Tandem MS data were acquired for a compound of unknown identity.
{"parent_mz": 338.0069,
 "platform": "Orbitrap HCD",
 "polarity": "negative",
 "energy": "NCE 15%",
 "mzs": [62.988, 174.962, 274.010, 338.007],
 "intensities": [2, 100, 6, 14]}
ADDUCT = [M-H]-
FORMULA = C12H12ClF2NO4S
SMILES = O=C(O)C1CCN(S(=O)(=O)c2cccc(Cl)c2)CC1(F)F
